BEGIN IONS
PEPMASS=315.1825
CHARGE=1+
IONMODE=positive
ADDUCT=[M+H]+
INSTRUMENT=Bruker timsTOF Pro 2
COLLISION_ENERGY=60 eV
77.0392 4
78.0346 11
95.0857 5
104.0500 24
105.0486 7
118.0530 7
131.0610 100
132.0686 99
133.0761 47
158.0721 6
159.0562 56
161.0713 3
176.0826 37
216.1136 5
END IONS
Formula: C17H22N4O2
Smiles: n1cc(C)n2ccc(C(=O)NCC3CCC(C(N)=O)CC3)cc12
